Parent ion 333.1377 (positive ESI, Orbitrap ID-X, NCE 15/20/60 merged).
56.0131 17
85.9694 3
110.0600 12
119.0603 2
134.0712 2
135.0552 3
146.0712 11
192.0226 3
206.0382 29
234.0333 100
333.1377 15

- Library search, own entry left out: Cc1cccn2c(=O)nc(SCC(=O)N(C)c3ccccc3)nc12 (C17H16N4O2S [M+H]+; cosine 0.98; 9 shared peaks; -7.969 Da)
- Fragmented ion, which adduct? [M+H]+
- Formulas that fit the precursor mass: C16H20N4O2S (-0.8 ppm), C10H19F3N4O5 (-1.0 ppm), C14H14F2N8 (-1.6 ppm), C11H20F4N4OS (+3.1 ppm); 30 CHNOPSFCl formulas within 5 ppm
- Formula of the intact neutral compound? C16H20N4O2S
- What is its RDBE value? 9
- Can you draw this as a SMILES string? O=c1nc(SCC(=O)NC2CCCCC2)nc2c(C)cccn12
